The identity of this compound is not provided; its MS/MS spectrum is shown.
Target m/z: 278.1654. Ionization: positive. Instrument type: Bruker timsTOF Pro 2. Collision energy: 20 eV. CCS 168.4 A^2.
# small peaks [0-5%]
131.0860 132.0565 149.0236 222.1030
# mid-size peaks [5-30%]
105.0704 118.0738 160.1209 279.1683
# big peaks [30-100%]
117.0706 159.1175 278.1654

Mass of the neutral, [M+H]+ basis: 278.1654 - 1.0073 = 277.1581 Da
For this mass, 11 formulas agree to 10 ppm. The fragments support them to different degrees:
C18H19N3 +0.8 ppm, 77%
C8H17F2N9 +2.3 ppm, 76%
C15H20FN3O -3.3 ppm, 76%
C17H24ClN -5.8 ppm, 75%
Since C18H19N3 explains more fragment intensity than any rival, it was chosen (+0.8 ppm, RDBE 11).
Proposed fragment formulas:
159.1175 C12H15+, loss of C6H5N3
131.0860 C10H11+, loss of C8H9N3
117.0706 C9H9+, loss of C9H11N3
105.0704 C8H9+, loss of C10H11N3
Our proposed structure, c12ccccc1CCN(c1cccc(C#N)n1)C2C(C)C, matches the formula C18H19N3.
